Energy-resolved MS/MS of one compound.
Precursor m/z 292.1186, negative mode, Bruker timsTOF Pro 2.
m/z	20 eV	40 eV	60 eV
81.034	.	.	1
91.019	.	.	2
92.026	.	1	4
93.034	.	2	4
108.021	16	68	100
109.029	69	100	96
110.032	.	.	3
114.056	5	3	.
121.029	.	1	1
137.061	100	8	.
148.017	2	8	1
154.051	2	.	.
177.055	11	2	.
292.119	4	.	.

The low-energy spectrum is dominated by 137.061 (C8H9O2-), the high-energy spectrum by 108.021 (C6H4O2-).
Adduct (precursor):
[M-H]-
Main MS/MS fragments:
177.055 C10H9O3-, 137.061 C8H9O2-, 109.029 C6H5O2-, 108.021 C6H4O2-
What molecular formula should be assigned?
C15H19NO5
Q: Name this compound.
2-[N-cyclopropyl-2-(2-ethoxyphenoxy)acetamido]acetic acid
Structure, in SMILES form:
CCOc1ccccc1OCC(=O)N(CC(=O)O)C1CC1
